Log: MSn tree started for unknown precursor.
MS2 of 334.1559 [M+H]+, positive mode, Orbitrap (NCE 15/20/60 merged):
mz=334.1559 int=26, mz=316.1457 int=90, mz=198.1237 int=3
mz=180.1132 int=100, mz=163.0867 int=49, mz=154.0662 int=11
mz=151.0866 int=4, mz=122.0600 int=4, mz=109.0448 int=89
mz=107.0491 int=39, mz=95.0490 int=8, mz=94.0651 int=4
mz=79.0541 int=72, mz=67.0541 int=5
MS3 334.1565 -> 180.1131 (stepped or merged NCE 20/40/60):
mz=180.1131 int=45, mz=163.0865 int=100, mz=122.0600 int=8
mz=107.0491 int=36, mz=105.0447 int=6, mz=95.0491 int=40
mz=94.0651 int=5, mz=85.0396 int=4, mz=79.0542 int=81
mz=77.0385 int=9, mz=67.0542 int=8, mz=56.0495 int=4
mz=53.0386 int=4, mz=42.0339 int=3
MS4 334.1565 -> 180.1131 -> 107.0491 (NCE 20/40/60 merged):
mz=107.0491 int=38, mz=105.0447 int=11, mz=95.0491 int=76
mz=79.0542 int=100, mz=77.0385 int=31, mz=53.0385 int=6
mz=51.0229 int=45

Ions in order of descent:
C17H21FN3O3+ -(C8H7FO2)-> C9H14N3O+
What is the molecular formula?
C17H20FN3O3
Canonical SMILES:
Cc1noc(C2CC(O)C(CNC(=O)Cc3ccc(F)cc3)C2)n1
